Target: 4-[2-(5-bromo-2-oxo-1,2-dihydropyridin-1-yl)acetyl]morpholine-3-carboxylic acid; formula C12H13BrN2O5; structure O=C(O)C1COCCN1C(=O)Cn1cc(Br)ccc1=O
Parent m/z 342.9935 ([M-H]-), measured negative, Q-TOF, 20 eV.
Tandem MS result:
342.994;30 [C12H12BrN2O5-] 299.003;40 [C11H12BrN2O3-] 229.946;100 185.956;100 [C6H5BrNO-] 171.941;10 [C5H3BrNO-] 130.050;5 [C5H8NO3-] 78.918;36 [Br-]
